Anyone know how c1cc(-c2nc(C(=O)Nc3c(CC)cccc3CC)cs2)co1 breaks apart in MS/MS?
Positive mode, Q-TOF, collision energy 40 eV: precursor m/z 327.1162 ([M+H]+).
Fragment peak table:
| m/z | rel. int. |
|---|---|
| 106.029 | 11 |
| 122.007 | 4 |
| 124.022 | 2 |
| 150.002 | 26 |
| 152.017 | 4 |
| 158.097 | 7 |
| 177.997 | 100 |
| 196.008 | 6 |
Ion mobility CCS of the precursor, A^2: 177.4
